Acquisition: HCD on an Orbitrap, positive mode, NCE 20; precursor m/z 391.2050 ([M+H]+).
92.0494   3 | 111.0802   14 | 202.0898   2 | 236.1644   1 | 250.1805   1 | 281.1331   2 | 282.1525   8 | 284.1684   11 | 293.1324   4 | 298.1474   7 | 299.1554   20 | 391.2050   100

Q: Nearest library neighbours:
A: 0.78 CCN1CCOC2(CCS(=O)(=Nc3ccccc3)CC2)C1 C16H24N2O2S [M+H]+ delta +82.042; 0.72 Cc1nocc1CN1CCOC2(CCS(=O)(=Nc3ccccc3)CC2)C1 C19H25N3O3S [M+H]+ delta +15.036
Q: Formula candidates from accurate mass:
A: C21H30N2O3S (0.0 ppm), C13H32ClFN6O2S (-0.7 ppm), C11H28F2N8O3S (+1.0 ppm), C21H27F5O (-1.2 ppm), C14H24F6N6 (+2.7 ppm); 45 CHNOPSFCl formulas within 5 ppm
Q: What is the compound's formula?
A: C21H30N2O3S
Q: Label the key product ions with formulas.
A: 298.1474 C15H24NO3S+, 282.1525 C15H24NO2S+, 111.0802 C7H11O+
Q: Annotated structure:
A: CC12CC(CN3CCOC4(CCS(=O)(=Nc5ccccc5)CC4)C3)(CO1)C2
